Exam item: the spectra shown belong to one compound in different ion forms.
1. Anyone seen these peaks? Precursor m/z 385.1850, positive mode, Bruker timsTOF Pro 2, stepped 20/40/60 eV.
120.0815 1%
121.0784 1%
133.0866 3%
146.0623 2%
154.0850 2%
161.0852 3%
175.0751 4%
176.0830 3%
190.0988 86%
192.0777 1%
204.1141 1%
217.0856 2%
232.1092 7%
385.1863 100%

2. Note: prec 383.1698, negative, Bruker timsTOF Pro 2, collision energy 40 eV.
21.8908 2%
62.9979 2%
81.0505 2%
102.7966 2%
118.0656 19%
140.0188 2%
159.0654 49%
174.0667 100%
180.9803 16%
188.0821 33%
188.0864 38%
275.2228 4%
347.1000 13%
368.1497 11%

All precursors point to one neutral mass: 384.1777 from 385.1850 as [M+H]+, 384.1771 from 383.1698 as [M-H]-.
Question: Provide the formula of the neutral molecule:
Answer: C18H23F3N4O2
Question: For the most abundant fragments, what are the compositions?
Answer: from the [M-H]- precursor, 368.1497 C17H19F3N4O2-, 188.0821 C10H10N3O-, 174.0667 C9H8N3O-, 118.0656 C8H8N-
Question: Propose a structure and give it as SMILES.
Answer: n1c(C)c(CCC(=O)N2CCCC(C(F)(F)F)C2)c(C)c2c(=O)[nH]n(C)c12
